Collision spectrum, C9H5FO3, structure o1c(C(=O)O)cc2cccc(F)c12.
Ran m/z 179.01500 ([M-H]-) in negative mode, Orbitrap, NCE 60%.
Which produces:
DOMINANT: [41.00283,65.00274,115.01840,135.02451]
INTERMEDIATE: [49.00788,87.02347,89.00275]
MINOR: [73.00786]
